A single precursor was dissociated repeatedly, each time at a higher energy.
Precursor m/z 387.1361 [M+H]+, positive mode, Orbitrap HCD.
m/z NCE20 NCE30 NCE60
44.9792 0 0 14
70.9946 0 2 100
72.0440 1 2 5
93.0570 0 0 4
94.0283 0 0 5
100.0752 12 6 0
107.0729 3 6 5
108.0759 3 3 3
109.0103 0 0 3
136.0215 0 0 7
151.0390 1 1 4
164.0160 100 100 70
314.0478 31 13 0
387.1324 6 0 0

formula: C20H22N2O4S
name: N,N-diethyl-4-{[2-(2-furyl)-1,3-thiazol-4-yl]methoxy}-3-methoxybenzamide
smiles: CCN(CC)C(=O)c1ccc(OCc2csc(-c3ccco3)n2)c(OC)c1
